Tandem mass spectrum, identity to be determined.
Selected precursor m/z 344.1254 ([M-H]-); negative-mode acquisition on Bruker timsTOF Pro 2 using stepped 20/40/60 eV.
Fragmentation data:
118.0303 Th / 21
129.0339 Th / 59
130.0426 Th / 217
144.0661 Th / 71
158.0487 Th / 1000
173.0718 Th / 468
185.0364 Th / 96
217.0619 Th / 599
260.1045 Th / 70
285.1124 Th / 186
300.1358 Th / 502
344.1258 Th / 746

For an [M-H]- ion, the uncharged species has mass 344.1254 + 1.0073 = 345.1327 Da.
A 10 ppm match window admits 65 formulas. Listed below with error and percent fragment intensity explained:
C17H19N3O5 +0.6 ppm, 100%
C10H19N9O3S -1.4 ppm, 100%
C13H23F3NO4P +2.9 ppm, 98%
C15H16FN7O2 -6.6 ppm, 100%
Result: C17H19N3O5 (+0.6 ppm, RDBE 10). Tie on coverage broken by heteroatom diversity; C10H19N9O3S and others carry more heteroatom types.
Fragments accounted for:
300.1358 C16H18N3O3-, loss of carbon dioxide (CO2)
260.1045 C13H14N3O3-, loss of C4H4O2
185.0364 C10H5N2O2-, loss of C7H13NO3
173.0718 C10H9N2O-, loss of C7H9NO4
158.0487 C9H6N2O-, loss of C8H12NO4
144.0661 C6H10NO3-, loss of C11H8N2O2
130.0426 C7H4N3-, loss of C10H14O5
Product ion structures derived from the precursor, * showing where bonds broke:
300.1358 *CC1CN(C(=O)c2c[nH]nc2-c2ccc(OC)cc2)CCO1
260.1045 *OCCN(*)C(=O)c1c[nH]nc1-c1ccc(OC)cc1
185.0364 *Oc1ccc(-c2n[nH]cc2C(*)=O)cc1
173.0718 *c1c[nH]nc1-c1ccc(OC)cc1
With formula C17H19N3O5, the structure that explains the spectrum is COc1ccc(-c2n[nH]cc2C(=O)N2CCOC(CC(=O)O)C2)cc1.
Stereo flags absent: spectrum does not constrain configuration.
